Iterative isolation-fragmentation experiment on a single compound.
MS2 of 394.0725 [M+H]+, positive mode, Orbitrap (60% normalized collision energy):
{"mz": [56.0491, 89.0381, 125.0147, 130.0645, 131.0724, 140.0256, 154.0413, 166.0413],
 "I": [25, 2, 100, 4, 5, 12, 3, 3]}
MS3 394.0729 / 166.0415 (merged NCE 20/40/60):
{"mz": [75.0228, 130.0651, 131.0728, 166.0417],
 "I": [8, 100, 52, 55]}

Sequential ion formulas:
C18H18Cl2N3O3+, minus C9H9ClN2O3 gives C9H9ClN+
Q: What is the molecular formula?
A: C18H17Cl2N3O3
Q: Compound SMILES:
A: O=C(NCc1ccc(Cl)cc1)NCC1CN(c2ccc(Cl)cc2)C(=O)O1
